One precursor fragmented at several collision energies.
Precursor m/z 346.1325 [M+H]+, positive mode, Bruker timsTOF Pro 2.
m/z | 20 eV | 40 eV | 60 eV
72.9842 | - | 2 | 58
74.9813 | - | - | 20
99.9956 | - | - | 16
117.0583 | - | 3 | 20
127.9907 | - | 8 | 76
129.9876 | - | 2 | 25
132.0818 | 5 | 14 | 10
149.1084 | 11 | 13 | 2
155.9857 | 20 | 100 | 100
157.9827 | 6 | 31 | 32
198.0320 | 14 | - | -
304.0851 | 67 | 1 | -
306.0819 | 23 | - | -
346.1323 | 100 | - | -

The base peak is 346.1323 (C18H21ClN3O2+) when the collision energy is low and 155.9857 (C6H3ClNO2+) when it is high.
FRAGMENTS	304.0851 C15H15ClN3O2+; 198.0320 C9H9ClNO2+; 155.9857 C6H3ClNO2+; 132.0818 C9H10N+; 127.9907 C5H3ClNO+; 117.0583 C8H7N+; 99.9956 C4H3ClN+
FORMULA	C18H20ClN3O2
SMILES	n1cc(C(=O)N2CCCC2c2ccccn2)cc(Cl)c1OC(C)C
